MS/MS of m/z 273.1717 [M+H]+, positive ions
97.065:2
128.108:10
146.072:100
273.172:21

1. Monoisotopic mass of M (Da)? 272.1637
2. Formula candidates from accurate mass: C7H22ClFN8 (+1.6 ppm), C15H20N4O (+2.6 ppm), C14H25ClN2O (-4.1 ppm), C8H17FN10 (+8.3 ppm), C12H24N4OS (-9.8 ppm); 11 CHNOPSFCl formulas within 10 ppm
3. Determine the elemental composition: C15H20N4O
4. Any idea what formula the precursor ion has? C15H21N4O+
5. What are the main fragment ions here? 146.072 C8H8N3+, 128.108 C7H14NO+
6. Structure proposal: C1(NCc2nncn2-c2ccccc2)COC(C)C1C
7. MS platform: Bruker timsTOF Pro 2
8. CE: 20 eV
9. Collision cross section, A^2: 162.2
